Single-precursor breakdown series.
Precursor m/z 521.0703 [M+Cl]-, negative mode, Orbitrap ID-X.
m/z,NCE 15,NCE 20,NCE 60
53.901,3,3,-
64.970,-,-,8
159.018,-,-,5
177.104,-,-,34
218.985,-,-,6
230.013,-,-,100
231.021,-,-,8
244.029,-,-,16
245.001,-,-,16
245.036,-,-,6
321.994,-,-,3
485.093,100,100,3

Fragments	485.093 C20H20F3N4O3S2-, 177.104 C10H13N2O-
Formula	C20H21F3N4O3S2
Smiles	COc1cccc(N2CCN(S(=O)(=O)c3cc(-c4cc(C(F)(F)F)[nH]n4)sc3C)CC2)c1
Name	1-(3-METHOXYPHENYL)-4-({2-METHYL-5-[5-(TRIFLUOROMETHYL)-1H-PYRAZOL-3-YL]THIOPHEN-3-YL}SULFONYL)PIPERAZINE
